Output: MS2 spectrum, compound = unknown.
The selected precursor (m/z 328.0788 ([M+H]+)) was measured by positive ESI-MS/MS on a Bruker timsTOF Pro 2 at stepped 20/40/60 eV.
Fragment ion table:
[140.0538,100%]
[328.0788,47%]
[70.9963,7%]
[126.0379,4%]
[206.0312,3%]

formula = C13H17N3O3S2
groups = sulfone; thiazole
smiles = CC(C)c1nc(CS(=O)(=O)Cc2noc(C3CC3)n2)cs1
